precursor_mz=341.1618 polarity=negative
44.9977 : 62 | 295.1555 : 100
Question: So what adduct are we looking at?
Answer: [M+HCOO]-
Question: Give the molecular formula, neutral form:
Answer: C17H20N4O
Question: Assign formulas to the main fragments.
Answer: 295.1555 C17H19N4O-
Question: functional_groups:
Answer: amide; benzene ring; piperidine; pyrimidine
Question: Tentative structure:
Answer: CC(=O)N1CCC(Nc2cc(-c3ccccc3)ncn2)CC1
Question: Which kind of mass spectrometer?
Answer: Orbitrap ID-X
Question: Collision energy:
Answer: NCE 15
